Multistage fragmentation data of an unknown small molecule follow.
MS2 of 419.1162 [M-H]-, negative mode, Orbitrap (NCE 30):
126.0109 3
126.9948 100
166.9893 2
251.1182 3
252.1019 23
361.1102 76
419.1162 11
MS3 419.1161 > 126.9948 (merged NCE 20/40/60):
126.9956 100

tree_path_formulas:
C24H20ClN2O3- -(C18H16N2O2)-> C6H4ClO-
1. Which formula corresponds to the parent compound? C24H21ClN2O3
2. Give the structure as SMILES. c1cc(Cl)ccc1OCC(=O)Nc1ccc2c(c1)N(C(=O)c1ccccc1)CCC2
3. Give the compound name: N-(1-benzoyl-1,2,3,4-tetrahydroquinolin-7-yl)-2-(4-chlorophenoxy)acetamide
